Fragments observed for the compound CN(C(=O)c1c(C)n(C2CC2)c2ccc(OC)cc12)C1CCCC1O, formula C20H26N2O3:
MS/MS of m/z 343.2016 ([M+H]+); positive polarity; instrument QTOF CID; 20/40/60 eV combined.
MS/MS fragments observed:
# m/z,相対強度
96.0813,10
114.0920,17
157.0890,5
172.0399,27
187.0636,29
202.1235,23
228.1028,100
343.2022,57
CCS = 184.0
